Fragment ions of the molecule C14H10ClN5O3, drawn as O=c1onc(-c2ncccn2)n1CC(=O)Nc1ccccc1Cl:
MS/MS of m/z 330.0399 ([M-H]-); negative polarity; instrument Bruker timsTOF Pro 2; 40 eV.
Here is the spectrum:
**major [> 30 %]** 163.026
**moderate [5–30 %]** 151.007 126.011
**minor [≤ 5 %]** 119.035 115.030 209.011
